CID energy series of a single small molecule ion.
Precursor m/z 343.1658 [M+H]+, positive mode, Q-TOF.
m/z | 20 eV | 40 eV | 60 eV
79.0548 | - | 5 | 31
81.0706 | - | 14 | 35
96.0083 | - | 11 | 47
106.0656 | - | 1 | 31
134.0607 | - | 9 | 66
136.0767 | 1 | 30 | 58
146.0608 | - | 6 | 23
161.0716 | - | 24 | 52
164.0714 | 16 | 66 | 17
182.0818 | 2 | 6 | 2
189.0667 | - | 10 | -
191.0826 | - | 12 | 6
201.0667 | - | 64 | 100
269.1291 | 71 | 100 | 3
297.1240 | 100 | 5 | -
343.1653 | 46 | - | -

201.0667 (C11H9N2O2+) becomes the base peak at high energy, while 297.1240 (C17H17N2O3+) holds that role at low energy.
1. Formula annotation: C19H22N2O4
2. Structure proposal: CCOC(=O)c1ccccc1N(C)C(=O)c1coc(C2CCCC2)n1
